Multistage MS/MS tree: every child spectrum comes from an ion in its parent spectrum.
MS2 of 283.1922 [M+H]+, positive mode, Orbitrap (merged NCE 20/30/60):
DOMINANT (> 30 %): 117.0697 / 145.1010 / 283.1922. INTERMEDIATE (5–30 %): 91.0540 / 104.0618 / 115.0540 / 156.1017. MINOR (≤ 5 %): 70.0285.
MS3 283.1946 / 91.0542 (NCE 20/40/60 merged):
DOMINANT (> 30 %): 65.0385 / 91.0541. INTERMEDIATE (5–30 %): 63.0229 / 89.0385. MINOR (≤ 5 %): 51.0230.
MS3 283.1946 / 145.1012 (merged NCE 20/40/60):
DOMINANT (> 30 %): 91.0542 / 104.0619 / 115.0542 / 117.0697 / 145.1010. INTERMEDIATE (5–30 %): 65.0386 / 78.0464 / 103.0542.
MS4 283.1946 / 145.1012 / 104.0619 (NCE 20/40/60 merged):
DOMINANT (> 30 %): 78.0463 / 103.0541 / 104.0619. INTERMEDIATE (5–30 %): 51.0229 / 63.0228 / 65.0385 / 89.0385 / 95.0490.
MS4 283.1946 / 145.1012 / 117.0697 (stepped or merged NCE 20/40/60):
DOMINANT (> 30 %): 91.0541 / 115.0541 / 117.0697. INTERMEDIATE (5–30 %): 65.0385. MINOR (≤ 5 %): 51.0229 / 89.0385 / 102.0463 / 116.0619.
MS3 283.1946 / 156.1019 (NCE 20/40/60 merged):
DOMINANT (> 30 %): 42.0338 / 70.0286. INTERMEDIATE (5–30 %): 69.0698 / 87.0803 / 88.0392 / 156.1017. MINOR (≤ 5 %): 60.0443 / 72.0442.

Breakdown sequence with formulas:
C17H23N4+, minus C10H16N4 gives C7H7+
C17H23N4+, minus C6H10N4 gives C11H13+, minus C3H5 gives C8H8+
C17H23N4+, minus C6H10N4 gives C11H13+, minus C2H4 gives C9H9+
Question: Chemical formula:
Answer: C17H22N4
Question: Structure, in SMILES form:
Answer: c1nc2n(n1)CC(NCc1ccc(C3CCC3)cc1)CC2
